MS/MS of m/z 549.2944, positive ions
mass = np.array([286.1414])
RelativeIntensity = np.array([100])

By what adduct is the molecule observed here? [2M+Na]+. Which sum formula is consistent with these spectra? C15H21NO3. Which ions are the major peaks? 286.1414 C15H21NNaO3+. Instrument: Bruker timsTOF Pro 2. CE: 20 eV. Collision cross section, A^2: 236.2.
